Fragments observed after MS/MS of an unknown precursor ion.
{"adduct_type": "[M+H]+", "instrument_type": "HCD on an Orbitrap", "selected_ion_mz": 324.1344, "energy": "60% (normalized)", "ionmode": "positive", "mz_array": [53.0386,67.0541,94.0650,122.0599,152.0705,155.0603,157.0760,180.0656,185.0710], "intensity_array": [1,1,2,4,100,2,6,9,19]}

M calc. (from [M+H]+): 324.1344 - 1.0073 = 323.1271 Da
Filtering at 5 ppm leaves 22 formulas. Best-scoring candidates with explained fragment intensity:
C9H19FN7O3P +0.1 ppm, 100%
C18H17N3O3 +0.4 ppm, 100%
C10H19ClFN7O2 -0.5 ppm, 94%
C15H18FN3O4 -3.1 ppm, 100%
C12H18N7O2P +3.6 ppm, 94%
Parsimony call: C18H17N3O3 (+0.4 ppm, RDBE 12) beats C15H18FN3O4, which covers the fragments equally but needs more heteroatom kinds.
Taking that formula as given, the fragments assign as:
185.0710 C11H9N2O+, loss of C7H9NO2
180.0656 C9H10NO3+, loss of C9H8N2
157.0760 C10H9N2+, loss of C8H9NO3
152.0705 C8H10NO2+, loss of C10H8N2O
122.0599 C7H8NO+, loss of C11H10N2O2
Assign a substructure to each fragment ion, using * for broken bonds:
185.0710 *CC(=O)Nc1cccc2cccnc12
180.0656 *C(=O)COc1cn(C)c(C)cc1=O
152.0705 *COc1cn(C)c(C)cc1=O
122.0599 *c1cn(C)c(C)cc1=O
Formula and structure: C18H17N3O3; Cc1cc(=O)c(OCC(=O)Nc2cccc3cccnc23)cn1C
